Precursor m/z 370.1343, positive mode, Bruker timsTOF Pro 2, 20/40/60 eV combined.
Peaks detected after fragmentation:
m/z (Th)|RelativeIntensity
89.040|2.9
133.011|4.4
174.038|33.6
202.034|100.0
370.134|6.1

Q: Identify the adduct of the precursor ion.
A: [M+H]+
Q: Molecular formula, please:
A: C18H19N5O2S
Q: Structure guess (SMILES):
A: C1CCCN(C(=O)c2ccc(-c3csc(C)n3)cc2)C1c1nc(=O)[nH][nH]1
